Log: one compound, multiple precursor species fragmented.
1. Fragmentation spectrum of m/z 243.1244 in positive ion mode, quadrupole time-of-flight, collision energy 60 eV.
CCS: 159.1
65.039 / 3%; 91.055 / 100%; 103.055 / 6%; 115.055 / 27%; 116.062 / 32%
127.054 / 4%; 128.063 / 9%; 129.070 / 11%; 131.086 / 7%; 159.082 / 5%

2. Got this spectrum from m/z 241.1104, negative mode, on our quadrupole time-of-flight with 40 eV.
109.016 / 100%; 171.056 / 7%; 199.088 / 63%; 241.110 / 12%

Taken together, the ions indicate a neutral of 242.1171 from 243.1244 as [M+H]+; 242.1177 from 241.1104 as [M-H]-.
Q: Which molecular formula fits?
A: C13H14N4O
Q: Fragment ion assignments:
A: from the [M-H]- precursor, 109.016 C3HN4O-
Q: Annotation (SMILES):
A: O=C(Nc1nnc[nH]1)c1ccc2c(c1)CCCC2
